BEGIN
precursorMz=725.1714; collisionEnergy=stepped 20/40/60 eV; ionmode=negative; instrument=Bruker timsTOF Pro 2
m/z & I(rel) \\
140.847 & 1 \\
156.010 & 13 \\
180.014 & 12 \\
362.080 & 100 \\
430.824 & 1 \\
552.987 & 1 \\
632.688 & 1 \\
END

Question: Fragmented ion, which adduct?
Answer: [2M-H]-
Question: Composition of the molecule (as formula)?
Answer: C16H17N3O5S
Question: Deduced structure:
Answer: CS(=O)(=O)c1ccccc1-n1cc(C(=O)N2CCCC2C(=O)O)cn1
